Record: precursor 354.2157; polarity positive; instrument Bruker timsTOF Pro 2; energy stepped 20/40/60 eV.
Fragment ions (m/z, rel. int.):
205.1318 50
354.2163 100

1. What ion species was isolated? [M+Na]+
2. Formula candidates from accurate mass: C12H29N9S (-0.6 ppm), C19H29N3O2 (+1.5 ppm), C9H27F2N9O2 (+2.7 ppm), C18H34ClNO2 (-4.0 ppm); 13 CHNOPSFCl formulas within 10 ppm
3. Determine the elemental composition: C19H29N3O2
4. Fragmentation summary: 205.1318 C10H18N2NaO+
5. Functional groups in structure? amide, pyrrolidine
6. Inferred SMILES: CC(=O)N(CC1CCCN1C(=O)c1cc(CC(C)C)c[nH]1)C1CC1
